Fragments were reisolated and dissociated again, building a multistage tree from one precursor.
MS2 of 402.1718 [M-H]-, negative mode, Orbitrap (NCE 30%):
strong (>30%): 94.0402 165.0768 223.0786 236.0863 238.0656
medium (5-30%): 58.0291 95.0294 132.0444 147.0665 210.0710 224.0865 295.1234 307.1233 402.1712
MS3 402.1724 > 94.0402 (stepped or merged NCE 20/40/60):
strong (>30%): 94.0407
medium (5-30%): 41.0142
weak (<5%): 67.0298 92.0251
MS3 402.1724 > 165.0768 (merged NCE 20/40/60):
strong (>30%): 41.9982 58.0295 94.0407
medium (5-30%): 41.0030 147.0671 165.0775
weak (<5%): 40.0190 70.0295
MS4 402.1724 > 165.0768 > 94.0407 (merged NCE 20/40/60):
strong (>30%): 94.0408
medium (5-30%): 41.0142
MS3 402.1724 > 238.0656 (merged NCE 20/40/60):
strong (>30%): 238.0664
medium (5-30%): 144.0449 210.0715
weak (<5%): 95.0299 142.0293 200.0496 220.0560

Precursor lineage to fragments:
C23H21FN5O- -(C19H17FN2O)-> C4H4N3-
Write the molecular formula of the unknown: C23H22FN5O. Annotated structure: O=C(CCNc1ncccn1)NCC(c1ccc(F)cc1)c1c[nH]c2ccccc12.
